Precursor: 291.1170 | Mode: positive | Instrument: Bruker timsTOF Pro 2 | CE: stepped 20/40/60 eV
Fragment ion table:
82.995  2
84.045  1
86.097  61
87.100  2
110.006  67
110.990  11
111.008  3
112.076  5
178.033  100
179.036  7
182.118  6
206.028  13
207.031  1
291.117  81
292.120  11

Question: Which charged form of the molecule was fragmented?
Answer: [M+H]+
Question: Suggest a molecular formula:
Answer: C15H18N2O2S
Question: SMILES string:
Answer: CCN(C(=O)Cc1nc(-c2ccsc2)oc1C)C1CC1
Question: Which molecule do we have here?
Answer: N-cyclopropyl-N-ethyl-2-[5-methyl-2-(thiophen-3-yl)-1,3-oxazol-4-yl]acetamide
